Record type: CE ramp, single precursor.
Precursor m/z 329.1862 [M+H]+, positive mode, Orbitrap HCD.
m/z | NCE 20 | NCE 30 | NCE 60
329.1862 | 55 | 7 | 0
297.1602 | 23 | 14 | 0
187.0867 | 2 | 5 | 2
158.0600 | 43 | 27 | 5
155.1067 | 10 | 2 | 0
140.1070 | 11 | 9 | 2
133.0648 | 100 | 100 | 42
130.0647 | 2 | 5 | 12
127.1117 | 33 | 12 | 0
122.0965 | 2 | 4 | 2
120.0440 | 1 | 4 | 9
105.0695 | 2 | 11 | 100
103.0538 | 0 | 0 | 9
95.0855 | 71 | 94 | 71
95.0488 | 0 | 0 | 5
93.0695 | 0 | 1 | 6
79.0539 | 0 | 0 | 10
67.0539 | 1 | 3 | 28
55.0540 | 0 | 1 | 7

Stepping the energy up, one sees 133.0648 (C9H9O+) lose its lead to 105.0695 (C8H9+).
Identify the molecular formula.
C19H24N2O3
Structure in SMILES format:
COCCC1(c2nc(C3CCOc4ccccc43)no2)CCCC1
